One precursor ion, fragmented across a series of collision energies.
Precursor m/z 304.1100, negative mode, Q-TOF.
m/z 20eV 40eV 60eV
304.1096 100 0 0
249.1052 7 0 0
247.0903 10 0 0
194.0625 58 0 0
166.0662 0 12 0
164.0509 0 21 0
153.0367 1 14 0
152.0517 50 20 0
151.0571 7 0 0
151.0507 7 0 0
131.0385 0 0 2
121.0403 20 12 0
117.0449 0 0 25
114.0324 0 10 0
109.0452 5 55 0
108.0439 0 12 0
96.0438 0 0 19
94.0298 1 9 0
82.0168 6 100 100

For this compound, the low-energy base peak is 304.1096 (C15H15FN3O3-) and the high-energy base peak is 82.0168 (C3H2N2O-).
Anyone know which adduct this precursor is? [M-H]-. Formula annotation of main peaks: 194.0625 C10H9FNO2-; 152.0517 C8H7FNO-; 121.0403 C6H5N2O-; 117.0449 C7H5N2-; 109.0452 C7H6F-; 108.0439 C6H6NO-; 96.0438 C5H6NO-; 82.0168 C3H2N2O-. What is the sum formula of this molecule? C15H16FN3O3. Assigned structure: Cc1cc(C(=O)NC2COCC2Oc2cn[nH]c2)ccc1F.
